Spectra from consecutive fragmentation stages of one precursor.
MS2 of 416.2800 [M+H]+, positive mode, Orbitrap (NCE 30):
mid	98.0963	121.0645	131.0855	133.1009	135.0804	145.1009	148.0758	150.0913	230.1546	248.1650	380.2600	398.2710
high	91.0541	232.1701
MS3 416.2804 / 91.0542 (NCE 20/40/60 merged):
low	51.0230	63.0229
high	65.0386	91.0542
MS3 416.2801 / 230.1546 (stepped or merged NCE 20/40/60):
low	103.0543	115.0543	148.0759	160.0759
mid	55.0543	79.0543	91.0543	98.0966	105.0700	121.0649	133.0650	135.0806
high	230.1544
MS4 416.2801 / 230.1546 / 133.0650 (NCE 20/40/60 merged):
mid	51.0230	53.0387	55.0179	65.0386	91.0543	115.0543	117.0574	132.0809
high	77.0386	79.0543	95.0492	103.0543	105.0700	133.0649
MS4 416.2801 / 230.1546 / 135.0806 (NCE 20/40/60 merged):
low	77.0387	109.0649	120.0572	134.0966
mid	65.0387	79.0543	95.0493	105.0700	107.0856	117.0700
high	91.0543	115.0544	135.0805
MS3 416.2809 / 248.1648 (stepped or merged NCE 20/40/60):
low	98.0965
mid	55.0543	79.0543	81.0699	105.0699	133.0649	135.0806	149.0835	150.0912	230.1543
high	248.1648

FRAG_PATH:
C25H38NO4+, minus C18H31NO4 gives C7H7+
C25H38NO4+, minus C10H18O3 gives C15H20NO+, minus C6H11N gives C9H9O+
C25H38NO4+, minus C10H18O3 gives C15H20NO+, minus C6H9N gives C9H11O+
C25H38NO4+, minus C10H16O2 gives C15H22NO2+
formula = C25H37NO4
smiles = OCc1cc(C(O)CNCCCCCCOCCCCc2ccccc2)ccc1O
name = salmeterol
